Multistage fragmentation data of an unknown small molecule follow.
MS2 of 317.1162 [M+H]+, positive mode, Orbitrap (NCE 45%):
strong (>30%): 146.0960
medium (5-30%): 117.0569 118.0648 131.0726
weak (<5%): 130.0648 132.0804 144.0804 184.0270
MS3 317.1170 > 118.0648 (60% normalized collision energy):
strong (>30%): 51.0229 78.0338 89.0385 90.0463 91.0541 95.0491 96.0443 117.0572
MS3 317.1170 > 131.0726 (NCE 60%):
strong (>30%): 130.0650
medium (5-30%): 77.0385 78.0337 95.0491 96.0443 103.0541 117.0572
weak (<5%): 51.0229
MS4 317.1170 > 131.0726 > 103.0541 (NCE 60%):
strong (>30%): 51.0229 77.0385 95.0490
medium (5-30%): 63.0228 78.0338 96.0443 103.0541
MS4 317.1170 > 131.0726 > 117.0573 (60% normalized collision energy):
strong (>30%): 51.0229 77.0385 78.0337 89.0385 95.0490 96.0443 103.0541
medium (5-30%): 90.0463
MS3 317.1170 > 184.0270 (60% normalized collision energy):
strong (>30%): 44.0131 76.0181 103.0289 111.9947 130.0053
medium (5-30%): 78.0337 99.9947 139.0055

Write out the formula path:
C16H18ClN4O+ -(C8H10ClN3O)-> C8H8N+
C16H18ClN4O+ -(C7H9ClN3O)-> C9H9N+ -(CH2N)-> C8H7+
C16H18ClN4O+ -(C7H9ClN3O)-> C9H9N+ -(CH2)-> C8H7N+
C16H18ClN4O+ -(C9H11N)-> C7H7ClN3O+
formula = C16H17ClN4O
smiles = NC(=O)c1cnc(N2CCC(c3ccccn3)CC2)c(Cl)c1
